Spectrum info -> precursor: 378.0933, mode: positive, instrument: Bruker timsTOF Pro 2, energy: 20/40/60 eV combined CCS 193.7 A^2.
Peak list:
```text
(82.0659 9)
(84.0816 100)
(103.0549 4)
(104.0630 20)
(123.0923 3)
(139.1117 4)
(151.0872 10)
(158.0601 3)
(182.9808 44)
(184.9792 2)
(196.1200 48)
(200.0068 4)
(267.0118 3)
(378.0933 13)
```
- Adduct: [M+H]+
- Which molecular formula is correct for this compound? C16H20BrN5O
- Compound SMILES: CC(NC(=O)c1cn(C2CCNCC2)nn1)c1ccccc1Br
